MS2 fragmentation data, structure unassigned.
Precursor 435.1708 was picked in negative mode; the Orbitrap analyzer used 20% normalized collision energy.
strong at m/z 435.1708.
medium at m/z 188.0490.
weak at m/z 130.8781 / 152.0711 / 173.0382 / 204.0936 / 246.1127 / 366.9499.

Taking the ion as [M-H]-, the neutral mass is 435.1708 + 1.0073 = 436.1781 Da.
Considering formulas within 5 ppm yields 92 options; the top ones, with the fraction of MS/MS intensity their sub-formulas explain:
C20H28N4O5S +0.1 ppm, 83%
C18H30F2N4O2S2 +0.6 ppm, 83%
C13H28N10O3S2 -1.5 ppm, 83%
C15H29ClN8O3S +2.0 ppm, 83%
The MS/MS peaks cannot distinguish C20H28N4O5S from C13H28N10O3S2. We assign C20H28N4O5S (+0.1 ppm error, RDBE 9).
Fragment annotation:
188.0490 C6H10N3O2S-, loss of C14H17NO3
152.0711 C8H10NO2-, loss of C12H17N3O3S
Bond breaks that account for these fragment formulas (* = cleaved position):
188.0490 *N(*)S(=O)(=O)c1cn(C(C)C)cn1
152.0711 *Nc1cc(OC)cc(OC)c1
Answer: N-(3,5-DIMETHOXYPHENYL)-1-{[1-(PROPAN-2-YL)-1H-IMIDAZOL-4-YL]SULFONYL}PIPERIDINE-4-CARBOXAMIDE; C20H28N4O5S; COc1cc(NC(=O)C2CCN(S(=O)(=O)c3cn(C(C)C)cn3)CC2)cc(OC)c1
